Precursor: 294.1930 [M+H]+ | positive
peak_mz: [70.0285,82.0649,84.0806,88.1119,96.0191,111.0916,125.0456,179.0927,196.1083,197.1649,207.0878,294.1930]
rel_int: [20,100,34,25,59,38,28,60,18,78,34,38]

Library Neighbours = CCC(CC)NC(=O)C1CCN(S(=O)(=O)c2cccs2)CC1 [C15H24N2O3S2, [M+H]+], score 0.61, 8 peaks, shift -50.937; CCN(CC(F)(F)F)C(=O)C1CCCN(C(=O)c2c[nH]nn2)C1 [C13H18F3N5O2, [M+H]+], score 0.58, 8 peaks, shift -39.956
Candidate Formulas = C14H23N5O2 (+1.9 ppm), C13H28ClN3O2 (-4.4 ppm), C9H24ClN9 (+4.8 ppm); 6 CHNOPSFCl formulas within 5 ppm
Formula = C14H23N5O2
Fragments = 207.0878 C9H11N4O2+; 197.1649 C11H21N2O+; 179.0927 C8H11N4O+; 125.0456 C4H5N4O+; 111.0916 C6H11N2+; 96.0191 C3H2N3O+; 84.0806 C5H10N+; 82.0649 C5H8N+
Diagnostic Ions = 84.0806 = tetrahydropyridinium (piperidine type)
Smiles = N1(C(=O)c2cn[nH]n2)CCC(C(=O)NC(C)C(C)C)CC1
Instrument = Orbitrap ID-X, MSn scans merged into one pseudo-MS2
Collision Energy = stepped or merged NCE 20/30/40/60
